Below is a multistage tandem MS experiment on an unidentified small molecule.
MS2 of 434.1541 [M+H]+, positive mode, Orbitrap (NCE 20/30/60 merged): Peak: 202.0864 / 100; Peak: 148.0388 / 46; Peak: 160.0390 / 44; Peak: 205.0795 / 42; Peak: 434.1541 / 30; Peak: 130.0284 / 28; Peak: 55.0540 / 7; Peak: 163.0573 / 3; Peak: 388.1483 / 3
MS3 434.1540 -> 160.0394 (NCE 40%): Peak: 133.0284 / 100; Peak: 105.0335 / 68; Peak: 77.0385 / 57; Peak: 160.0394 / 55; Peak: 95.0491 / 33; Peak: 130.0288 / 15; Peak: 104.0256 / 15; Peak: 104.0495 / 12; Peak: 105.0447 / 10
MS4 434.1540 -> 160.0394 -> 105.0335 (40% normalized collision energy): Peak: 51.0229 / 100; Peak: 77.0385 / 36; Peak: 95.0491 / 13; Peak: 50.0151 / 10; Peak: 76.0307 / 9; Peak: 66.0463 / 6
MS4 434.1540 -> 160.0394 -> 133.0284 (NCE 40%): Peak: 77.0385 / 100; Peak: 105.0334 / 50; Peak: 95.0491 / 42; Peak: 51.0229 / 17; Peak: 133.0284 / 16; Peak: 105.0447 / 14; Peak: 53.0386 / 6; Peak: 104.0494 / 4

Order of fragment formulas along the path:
C24H24N3O3S+ -(C15H18N2OS)-> C9H6NO2+ -(C2HNO)-> C7H5O+
C24H24N3O3S+ -(C15H18N2OS)-> C9H6NO2+ -(CHN)-> C8H5O2+
formula	C24H23N3O3S
smiles	c1(C)ccc(-c2nc(NC(=O)C(C(C)C)N3C(=O)c4ccccc4C3=O)sc2C)cc1
